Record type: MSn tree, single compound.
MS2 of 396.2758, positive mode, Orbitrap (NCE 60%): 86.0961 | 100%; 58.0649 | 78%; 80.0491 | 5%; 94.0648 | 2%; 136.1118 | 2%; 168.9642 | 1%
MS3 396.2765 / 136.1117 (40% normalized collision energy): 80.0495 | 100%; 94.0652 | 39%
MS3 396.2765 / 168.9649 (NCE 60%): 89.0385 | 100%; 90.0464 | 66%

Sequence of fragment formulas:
C23H34N5O+, minus C14H20N4O gives C9H14N+
1. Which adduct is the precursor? [M+H]+
2. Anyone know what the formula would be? C23H33N5O
3. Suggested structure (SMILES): Cc1nc2cc(NC(=O)C(CC(C)C)n3cccc3)ccc2n1CCCN(C)C
